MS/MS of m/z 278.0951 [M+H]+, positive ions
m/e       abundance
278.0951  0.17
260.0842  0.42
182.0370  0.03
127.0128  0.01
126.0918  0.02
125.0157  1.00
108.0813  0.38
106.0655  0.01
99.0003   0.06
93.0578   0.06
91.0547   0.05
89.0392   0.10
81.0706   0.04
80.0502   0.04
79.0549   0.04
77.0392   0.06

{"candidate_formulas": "C15H16ClNO2 (+3.1 ppm), C10H17Cl2N5 (+6.2 ppm), C9H16F4NO2P (+8.5 ppm), C16H11N3O2 (+9.7 ppm); 34 CHNOPSFCl formulas within 10 ppm", "formula": "C15H16ClNO2", "precursor_ion": "C15H17ClNO2+", "fragments": "260.0842 C15H15ClNO+, 125.0157 C7H6Cl+, 108.0813 C7H10N+", "neutral_losses": "H2O (water) to 260.0842", "groups": "amide, alcohol, benzene ring, piperidine, aryl chloride, alkyne", "smiles": "C#CC1(O)CCN(C(=O)Cc2ccc(Cl)cc2)CC1", "instrument": "Bruker timsTOF Pro 2", "collision_energy": "stepped 20/40/60 eV", "ccs": "165.8"}
